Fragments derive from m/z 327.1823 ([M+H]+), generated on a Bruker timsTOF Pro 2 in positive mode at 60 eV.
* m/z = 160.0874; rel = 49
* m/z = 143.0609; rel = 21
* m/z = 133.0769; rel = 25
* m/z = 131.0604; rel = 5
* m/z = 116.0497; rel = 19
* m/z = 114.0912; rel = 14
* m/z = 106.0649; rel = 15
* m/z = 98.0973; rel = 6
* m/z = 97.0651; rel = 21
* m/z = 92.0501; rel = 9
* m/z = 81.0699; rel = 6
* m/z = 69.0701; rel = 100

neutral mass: 326.1743
formula: C18H22N4O2
smiles: O=C(CCNC(=O)C1CCCC1)Nc1cccc(-c2ccn[nH]2)c1
